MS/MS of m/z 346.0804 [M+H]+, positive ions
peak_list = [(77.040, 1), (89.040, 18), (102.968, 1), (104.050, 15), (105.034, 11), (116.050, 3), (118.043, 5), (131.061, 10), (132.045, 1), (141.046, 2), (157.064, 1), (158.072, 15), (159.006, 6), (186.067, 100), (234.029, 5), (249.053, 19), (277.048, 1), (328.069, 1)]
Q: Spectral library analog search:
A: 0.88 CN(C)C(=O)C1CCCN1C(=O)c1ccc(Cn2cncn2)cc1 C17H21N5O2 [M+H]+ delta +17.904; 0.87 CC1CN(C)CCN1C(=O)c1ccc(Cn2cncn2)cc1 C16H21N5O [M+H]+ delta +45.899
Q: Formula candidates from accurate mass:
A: C13H16ClN3O6 (+1.0 ppm), C15H15N5OS2 (+3.8 ppm), C8H16ClF4N3O5 (+4.8 ppm), C14H11N5O6 (+6.3 ppm), C15H18F2NO2PS (-9.5 ppm); 97 CHNOPSFCl formulas within 10 ppm
Q: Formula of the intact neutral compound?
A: C15H15N5OS2
Q: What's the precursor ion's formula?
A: C15H16N5OS2+
Q: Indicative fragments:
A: 105.034 = benzoyl
Q: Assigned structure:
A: CSc1sc(NC(=O)c2ccc(Cn3cncn3)cc2)nc1C
Q: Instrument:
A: Bruker timsTOF Pro 2
Q: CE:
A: 40 eV
